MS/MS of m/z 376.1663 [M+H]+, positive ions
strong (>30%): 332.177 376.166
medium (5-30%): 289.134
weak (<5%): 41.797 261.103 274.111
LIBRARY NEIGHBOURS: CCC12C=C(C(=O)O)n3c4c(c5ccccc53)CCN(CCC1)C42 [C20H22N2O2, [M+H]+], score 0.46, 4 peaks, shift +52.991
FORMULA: C19H22FN3O4
FRAGMENTS: 332.177 C18H23FN3O2+; 289.134 C16H18FN2O2+; 274.111 C15H15FN2O2+
NEUTRAL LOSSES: CO2 (carbon dioxide) to 332.177
SMILES: O=C(O)c1cn(C2CC2)c2c(OC)c(N3CCNC(C)C3)c(F)cc2c1=O
NAME: Gatifloxacin
INSTRUMENT: Orbitrap ID-X
COLLISION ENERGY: NCE 20%
